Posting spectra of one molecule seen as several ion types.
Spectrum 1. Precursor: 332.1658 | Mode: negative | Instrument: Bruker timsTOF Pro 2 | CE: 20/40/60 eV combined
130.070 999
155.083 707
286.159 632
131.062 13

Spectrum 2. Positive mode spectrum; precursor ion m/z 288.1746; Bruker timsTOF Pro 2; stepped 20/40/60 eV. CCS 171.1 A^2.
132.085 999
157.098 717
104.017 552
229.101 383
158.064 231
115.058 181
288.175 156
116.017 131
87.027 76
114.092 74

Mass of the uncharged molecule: 287.1676 from 332.1658 as [M+HCOO]-; 287.1673 from 288.1746 as [M+H]+.
FORMULA	C13H25N3O2S
FRAGMENTS	from the [M+HCOO]- precursor, 286.159 C13H24N3O2S-; 155.083 C7H11N2O2-; 130.070 C6H12NS-
SMILES	C1CN(C(=O)NCCC(=O)NCCC)C(C)CCS1
